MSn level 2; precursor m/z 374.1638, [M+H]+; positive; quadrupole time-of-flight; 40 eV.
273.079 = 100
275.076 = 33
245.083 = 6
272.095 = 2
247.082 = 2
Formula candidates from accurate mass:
C20H24ClN3O2 (+2.2 ppm), C11H28N5O5PS (+4.4 ppm), C15H30ClFNO4P (-5.3 ppm), C16H20ClN9 (+9.4 ppm); 74 CHNOPSFCl formulas within 10 ppm
Predicted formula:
C20H24ClN3O2
Degrees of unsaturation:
10
Any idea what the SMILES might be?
O=C(NCC1CCOC1)c1nn(-c2ccc(Cl)cc2)c2c1CCCCC2
